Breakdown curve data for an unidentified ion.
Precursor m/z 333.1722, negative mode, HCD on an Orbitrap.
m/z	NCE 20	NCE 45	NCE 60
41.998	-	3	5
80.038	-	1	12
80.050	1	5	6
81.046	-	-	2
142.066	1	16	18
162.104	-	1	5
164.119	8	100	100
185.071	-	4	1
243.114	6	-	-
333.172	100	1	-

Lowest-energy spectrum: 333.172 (C20H21N4O-) on top. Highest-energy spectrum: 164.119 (C9H14N3-) on top.
ADDUCT	[M-H]-
FORMULA	C20H22N4O
SMILES	O=C(c1ccc(-c2ccccc2)[nH]1)N1CCC(Cc2ncc[nH]2)CC1
NAME	4-[(1H-imidazol-2-yl)methyl]-1-(5-phenyl-1H-pyrrole-2-carbonyl)piperidine
